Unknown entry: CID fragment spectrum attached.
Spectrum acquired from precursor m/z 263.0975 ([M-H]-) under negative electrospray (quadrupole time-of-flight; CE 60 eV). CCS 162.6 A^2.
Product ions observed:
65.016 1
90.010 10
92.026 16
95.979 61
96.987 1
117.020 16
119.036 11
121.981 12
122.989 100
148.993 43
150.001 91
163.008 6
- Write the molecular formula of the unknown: C12H16N4OS
- Structural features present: methoxy; thioether; imidazole; pyrimidine
- Chemical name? 8-({[1-(methoxymethyl)cyclobutyl]methyl}sulfanyl)-7H-purine
- Molecular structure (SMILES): COCC1(CSc2nc3ncncc3[nH]2)CCC1
